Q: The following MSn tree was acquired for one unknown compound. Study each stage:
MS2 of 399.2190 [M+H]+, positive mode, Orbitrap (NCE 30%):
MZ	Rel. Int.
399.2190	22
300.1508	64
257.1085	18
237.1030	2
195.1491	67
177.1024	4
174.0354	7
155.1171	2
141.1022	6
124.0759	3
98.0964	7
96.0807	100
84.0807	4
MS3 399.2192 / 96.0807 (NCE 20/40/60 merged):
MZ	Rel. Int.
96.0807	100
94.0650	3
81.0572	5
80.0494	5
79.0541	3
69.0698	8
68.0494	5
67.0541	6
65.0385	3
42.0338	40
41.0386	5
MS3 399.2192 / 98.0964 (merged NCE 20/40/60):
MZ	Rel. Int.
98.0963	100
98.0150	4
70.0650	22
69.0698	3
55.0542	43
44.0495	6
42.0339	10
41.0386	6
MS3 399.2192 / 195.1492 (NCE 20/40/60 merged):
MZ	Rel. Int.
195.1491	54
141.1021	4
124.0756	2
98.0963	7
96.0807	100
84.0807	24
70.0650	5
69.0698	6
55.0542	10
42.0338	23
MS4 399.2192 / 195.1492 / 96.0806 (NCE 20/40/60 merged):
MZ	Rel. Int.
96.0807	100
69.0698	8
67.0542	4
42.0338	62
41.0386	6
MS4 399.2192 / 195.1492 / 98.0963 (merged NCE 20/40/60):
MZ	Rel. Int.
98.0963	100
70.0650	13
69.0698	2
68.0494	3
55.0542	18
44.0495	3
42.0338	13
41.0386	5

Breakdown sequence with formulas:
C22H28FN4O2+, minus C16H18FN3O2 gives C6H10N+
C22H28FN4O2+, minus C16H16FN3O2 gives C6H12N+
C22H28FN4O2+, minus C11H9FN2O gives C11H19N2O+, minus C5H9NO gives C6H10N+
C22H28FN4O2+, minus C11H9FN2O gives C11H19N2O+, minus C5H7NO gives C6H12N+
formula: C22H27FN4O2
smiles: CN(C(=O)c1cc2cccnc2cc1F)C1CCN(CC(=O)N2CCCC2)CC1
